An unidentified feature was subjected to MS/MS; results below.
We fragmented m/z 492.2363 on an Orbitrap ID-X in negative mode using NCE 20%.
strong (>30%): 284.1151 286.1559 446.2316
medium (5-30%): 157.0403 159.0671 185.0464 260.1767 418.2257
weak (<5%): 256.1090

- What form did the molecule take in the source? [M+HCOO]-
- Composition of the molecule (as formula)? C24H29N7O2
- What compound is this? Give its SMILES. n1ncn(-c2ccc(CC(=O)NC(CCC)C(=O)Nc3cccc(N4CCCC4)c3)cc2)n1
